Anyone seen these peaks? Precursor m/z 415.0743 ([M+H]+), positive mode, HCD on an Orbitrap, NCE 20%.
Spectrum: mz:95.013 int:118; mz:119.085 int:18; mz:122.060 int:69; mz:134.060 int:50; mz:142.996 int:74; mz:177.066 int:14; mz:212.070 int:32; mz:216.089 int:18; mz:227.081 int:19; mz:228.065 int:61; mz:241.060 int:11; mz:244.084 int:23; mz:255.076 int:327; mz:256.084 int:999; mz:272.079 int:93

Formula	C20H15FN2O5S
Smiles	COc1ccc(Nc2oc(-c3ccco3)nc2S(=O)(=O)c2ccc(F)cc2)cc1
